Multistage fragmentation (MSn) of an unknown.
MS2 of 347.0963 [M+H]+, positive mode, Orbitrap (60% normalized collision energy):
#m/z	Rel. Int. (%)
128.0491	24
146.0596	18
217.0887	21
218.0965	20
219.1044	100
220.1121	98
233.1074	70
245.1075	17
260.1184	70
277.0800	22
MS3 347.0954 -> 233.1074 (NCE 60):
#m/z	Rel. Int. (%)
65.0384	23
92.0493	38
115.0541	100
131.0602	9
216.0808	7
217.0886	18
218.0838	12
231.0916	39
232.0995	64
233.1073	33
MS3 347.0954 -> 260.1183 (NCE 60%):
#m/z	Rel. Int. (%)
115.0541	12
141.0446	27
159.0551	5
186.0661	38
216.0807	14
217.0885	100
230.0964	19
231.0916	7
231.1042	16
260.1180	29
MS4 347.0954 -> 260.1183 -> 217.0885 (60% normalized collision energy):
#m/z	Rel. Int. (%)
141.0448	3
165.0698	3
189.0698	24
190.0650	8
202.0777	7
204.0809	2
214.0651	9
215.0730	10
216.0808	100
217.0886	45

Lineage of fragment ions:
C19H15N4OS+ -(C3H2N2OS)-> C16H13N2+
Suggest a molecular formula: C19H14N4OS
Please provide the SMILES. Cc1ccccc1-c1cc(C(=O)Nc2nncs2)c2ccccc2n1
Putative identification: 2-(2-methylphenyl)-N-(1,3,4-thiadiazol-2-yl)quinoline-4-carboxamide
